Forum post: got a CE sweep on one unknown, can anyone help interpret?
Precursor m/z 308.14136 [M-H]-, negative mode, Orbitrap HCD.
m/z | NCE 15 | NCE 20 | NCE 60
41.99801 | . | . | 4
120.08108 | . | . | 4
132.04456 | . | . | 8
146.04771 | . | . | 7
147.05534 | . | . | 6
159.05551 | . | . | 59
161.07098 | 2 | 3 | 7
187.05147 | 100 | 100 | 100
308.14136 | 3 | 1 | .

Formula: C18H19N3O2
Smiles: Cc1ccc(NC(=O)Cn2c(C)cc(C)c(C#N)c2=O)cc1C
